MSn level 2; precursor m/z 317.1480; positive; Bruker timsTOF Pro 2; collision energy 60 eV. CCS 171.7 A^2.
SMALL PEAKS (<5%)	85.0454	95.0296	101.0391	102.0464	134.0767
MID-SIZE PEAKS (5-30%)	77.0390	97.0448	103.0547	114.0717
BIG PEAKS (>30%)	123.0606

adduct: [M+H]+
formula: C15H19F3N2O2
smiles: Cc1cc(CNC(=O)N2CCC(O)(C(F)F)CC2)ccc1F
name: 4-(difluoromethyl)-N-[(4-fluoro-3-methylphenyl)methyl]-4-hydroxypiperidine-1-carboxamide
